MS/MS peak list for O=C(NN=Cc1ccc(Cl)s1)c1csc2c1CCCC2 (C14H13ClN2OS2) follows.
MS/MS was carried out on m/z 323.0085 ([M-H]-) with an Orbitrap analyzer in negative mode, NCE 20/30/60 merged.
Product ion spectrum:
BIG PEAKS: 287.0318 [C14H11N2OS2-], 323.0085 [C14H12ClN2OS2-], 81.9751
MID-SIZE PEAKS: 230.9942, 258.9999 [C12H7N2OS2-], 121.9938 [C5H2N2S-], 105.9750 [C5NS-]
SMALL PEAKS: 202.9988, 227.0646, 116.9570 [C4H2ClS-], 41.9980 [CNO-], 198.0136, 80.9798 [C4HS-], 170.0186, 229.9854, 171.0266, 145.0110 [C9H5S-], 123.0016 [C5H3N2S-]
